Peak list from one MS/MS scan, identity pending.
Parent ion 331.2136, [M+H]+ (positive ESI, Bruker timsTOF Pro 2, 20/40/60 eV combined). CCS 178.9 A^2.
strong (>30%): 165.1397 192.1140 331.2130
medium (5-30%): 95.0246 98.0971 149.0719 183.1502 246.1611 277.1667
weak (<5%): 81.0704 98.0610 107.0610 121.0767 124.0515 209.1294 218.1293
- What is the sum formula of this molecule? C18H26N4O2
- Candidate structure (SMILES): C1CC(=O)N(CC2CCCCN2C(=O)c2ccnn2C2CCC2)C1
